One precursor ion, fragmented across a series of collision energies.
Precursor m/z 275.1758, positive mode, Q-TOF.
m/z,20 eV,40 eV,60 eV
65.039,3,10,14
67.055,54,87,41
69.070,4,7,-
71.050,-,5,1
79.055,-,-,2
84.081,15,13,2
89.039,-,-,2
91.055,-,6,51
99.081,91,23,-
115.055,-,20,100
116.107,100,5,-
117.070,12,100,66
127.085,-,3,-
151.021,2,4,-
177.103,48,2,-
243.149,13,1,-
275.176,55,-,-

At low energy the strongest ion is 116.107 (C6H14NO+), but at high energy 115.055 (C9H7+) outgrows it.
So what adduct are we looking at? [M+H]+. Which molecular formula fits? C16H22N2O2. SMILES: c12ccccc1CC(NC(=O)NC(COC)C1CC1)C2. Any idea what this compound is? 3-(1-cyclopropyl-2-methoxyethyl)-1-(2,3-dihydro-1H-inden-2-yl)urea.
